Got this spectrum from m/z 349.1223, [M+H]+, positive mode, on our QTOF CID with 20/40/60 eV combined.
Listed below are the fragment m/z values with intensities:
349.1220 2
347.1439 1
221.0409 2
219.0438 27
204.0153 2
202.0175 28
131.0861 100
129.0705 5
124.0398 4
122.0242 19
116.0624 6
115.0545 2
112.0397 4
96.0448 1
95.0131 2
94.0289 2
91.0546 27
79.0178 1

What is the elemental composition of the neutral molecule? C17H20N2O4S. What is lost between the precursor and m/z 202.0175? C10H13N. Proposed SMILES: CS(=O)(=O)NCc1ccc(C(=O)NC2CCCc3ccccc32)o1.
